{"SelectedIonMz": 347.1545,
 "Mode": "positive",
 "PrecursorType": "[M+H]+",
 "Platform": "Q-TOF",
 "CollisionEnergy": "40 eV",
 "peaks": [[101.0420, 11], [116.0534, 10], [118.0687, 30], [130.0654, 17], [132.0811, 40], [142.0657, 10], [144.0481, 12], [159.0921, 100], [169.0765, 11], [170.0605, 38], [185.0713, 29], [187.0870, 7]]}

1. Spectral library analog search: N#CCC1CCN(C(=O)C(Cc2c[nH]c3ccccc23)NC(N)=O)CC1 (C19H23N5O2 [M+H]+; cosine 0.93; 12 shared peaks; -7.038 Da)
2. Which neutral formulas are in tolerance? C17H22N4O2S (+2.5 ppm), C11H22ClF3N6O (-6.8 ppm), C14H18N8O3 (-8.6 ppm), C17H19FN4O3 (+9.0 ppm), C16H21F3N2O3 (-9.3 ppm); 69 CHNOPSFCl formulas within 10 ppm
3. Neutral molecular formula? C17H22N4O2S
4. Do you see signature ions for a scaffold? 159.0921 = tryptophan immonium, 130.0654 = indolylmethyl (quinolinium)
5. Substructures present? amide; urea; thioether; benzene ring; indole; pyrrolidine
6. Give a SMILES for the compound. CSC1CCN(C(=O)C(Cc2c[nH]c3ccccc23)NC(N)=O)C1
